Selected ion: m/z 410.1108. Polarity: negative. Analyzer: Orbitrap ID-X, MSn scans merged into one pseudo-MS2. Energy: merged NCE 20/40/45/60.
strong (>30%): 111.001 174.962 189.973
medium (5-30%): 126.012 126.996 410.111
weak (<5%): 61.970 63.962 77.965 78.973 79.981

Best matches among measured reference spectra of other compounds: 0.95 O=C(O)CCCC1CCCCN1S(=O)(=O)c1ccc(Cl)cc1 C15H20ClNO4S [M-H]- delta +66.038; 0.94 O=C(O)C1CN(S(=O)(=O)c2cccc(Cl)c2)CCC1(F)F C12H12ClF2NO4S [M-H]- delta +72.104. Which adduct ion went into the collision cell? [M-H]-. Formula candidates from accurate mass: C19H23ClFN3O2S (-0.7 ppm), C16H27Cl2F4NS (+0.8 ppm), C12H23ClN7O5P (-1.5 ppm), C14H17F4N5O5 (+3.6 ppm); 88 CHNOPSFCl formulas within 5 ppm. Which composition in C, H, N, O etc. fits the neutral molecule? C19H23ClFN3O2S. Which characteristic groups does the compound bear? tertiary amine, sulfonamide, benzene ring, piperazine, aryl fluoride, aryl chloride. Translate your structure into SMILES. CN1CCN(C(CNS(=O)(=O)c2ccc(Cl)cc2)c2ccc(F)cc2)CC1.
